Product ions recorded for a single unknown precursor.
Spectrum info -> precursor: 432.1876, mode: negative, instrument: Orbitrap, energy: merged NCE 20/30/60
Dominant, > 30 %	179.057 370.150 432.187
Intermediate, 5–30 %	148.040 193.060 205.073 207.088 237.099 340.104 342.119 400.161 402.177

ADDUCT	[M-H]-
FORMULA	C20H27N5O6
NAME	Sdz mks 492
SMILES	COCCn1c(NC(CO)c2ccc(OC)c(OC)c2)nc2c1c(=O)n(C)c(=O)n2C
